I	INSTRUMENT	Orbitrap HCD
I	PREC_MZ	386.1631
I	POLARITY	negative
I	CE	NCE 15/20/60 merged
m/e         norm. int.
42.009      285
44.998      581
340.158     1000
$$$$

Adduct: [M+HCOO]-
Formula: C18H20FN5O
Fragments: 340.158 C18H19FN5O-
Groups: benzene ring; aryl fluoride
Smiles: C(C)Cn1nnnc1NCc1ccccc1OCc1ccc(F)cc1
